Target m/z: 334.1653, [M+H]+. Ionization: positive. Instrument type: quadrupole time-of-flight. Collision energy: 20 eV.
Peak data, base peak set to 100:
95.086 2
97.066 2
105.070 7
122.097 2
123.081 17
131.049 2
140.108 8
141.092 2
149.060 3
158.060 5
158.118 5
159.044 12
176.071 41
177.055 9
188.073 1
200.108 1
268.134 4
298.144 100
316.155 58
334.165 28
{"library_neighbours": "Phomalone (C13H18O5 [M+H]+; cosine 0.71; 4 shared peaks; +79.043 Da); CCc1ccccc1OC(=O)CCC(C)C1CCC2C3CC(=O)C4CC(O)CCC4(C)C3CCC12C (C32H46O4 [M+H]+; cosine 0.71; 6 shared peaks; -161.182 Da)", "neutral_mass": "333.1576", "formula": "C18H23NO5", "precursor_ion": "C18H24NO5+", "fragments": "316.155 C18H22NO4+, 298.144 C18H20NO3+, 176.071 C10H10NO2+, 159.044 C10H7O2+, 123.081 C8H11O+", "rdbe": "8", "smiles": "N(C(=O)CCc1ccccc1C(=O)O)C1CC(O)C12CCOCC2", "name": "2-(2-{[(1R,3R)-3-hydroxy-7-oxaspiro[3.5]nonan-1-yl]carbamoyl}ethyl)benzoic acid"}
